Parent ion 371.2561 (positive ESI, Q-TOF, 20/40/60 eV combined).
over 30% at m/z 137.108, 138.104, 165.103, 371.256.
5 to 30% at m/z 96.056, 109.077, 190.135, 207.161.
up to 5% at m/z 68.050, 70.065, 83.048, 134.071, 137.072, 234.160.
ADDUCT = [M+H]+
FORMULA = C20H30N6O
SMILES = CCn1nc(C)c(CC(=O)N2CCCC2c2nnc3n2CCCCC3)c1C
